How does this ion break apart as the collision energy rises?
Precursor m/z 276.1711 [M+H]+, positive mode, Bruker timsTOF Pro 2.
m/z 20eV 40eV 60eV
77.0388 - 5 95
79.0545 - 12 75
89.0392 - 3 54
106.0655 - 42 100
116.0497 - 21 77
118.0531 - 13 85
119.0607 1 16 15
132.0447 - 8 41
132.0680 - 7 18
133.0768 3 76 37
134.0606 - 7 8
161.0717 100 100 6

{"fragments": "161.0717 C9H9N2O+, 133.0768 C8H9N2+, 132.0680 C8H8N2+, 132.0447 C8H6NO+, 119.0607 C7H7N2+, 118.0531 C7H6N2+, 79.0545 C6H7+", "formula": "C15H21N3O2", "smiles": "c1(C)ccc(-c2n[nH]cc2CNCC2CCCOC2)o1"}
